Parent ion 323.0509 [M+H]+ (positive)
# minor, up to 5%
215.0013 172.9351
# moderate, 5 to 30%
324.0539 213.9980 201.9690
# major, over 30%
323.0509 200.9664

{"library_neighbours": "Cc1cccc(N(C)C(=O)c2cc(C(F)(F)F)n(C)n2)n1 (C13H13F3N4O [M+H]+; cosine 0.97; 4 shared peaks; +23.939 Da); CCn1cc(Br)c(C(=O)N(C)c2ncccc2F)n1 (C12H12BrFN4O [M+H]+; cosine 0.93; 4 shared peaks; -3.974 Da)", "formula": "C13H15BrN4O", "fragments": "213.9980 C7H9BrN3+, 200.9664 C6H6BrN2O+", "smiles": "CCn1cc(Br)c(C(=O)N(C)c2cccc(C)n2)n1", "name": "4-bromo-1-ethyl-N-methyl-N-(6-methylpyridin-2-yl)-1H-pyrazole-3-carboxamide", "instrument": "Bruker timsTOF Pro 2", "collision_energy": "20 eV", "ccs": "165.0"}
